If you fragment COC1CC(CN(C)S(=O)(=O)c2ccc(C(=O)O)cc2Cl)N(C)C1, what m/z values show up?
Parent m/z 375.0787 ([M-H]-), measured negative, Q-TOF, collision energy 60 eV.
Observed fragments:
tall, 30-100%: 111.001 [C6H4Cl-] | medium, 5-30%: 126.995 [C6H4ClO-]	140.027	174.963 [C6H4ClO2S-] | short, 0-5%: 63.962 [O2S-]	64.971 [HO2S-]
CCS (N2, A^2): 185.4
